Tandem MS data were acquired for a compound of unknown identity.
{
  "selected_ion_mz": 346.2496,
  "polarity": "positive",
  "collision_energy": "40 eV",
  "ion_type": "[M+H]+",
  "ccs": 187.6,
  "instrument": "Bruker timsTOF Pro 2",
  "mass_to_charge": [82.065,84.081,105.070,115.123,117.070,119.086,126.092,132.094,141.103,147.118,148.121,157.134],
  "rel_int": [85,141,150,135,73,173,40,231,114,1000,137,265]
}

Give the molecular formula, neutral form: C20H31N3O2
What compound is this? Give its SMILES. CC(=O)N1CCC(CN(C)C(=O)NCc2ccc(C(C)(C)C)cc2)C1
Annotated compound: 3-[(1-acetylpyrrolidin-3-yl)methyl]-1-[(4-tert-butylphenyl)methyl]-3-methylurea
